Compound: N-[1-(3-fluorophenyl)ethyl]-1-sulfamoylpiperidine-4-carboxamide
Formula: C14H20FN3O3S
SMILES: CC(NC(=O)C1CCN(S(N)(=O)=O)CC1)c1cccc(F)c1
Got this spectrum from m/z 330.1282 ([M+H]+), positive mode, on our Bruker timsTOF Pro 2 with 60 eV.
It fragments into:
| m/z | rel. int. | ion |
|---|---|---|
| 77.039 | 42 | C6H5+ |
| 82.065 | 8 | C5H8N+ |
| 84.081 | 24 | C5H10N+ |
| 97.045 | 4 | C6H6F+ |
| 102.047 | 5 |  |
| 103.055 | 100 | C8H7+ |
| 123.061 | 29 | C8H8F+ |
| 163.055 | 5 | C10H8FO+ |
CCS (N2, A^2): 175.8
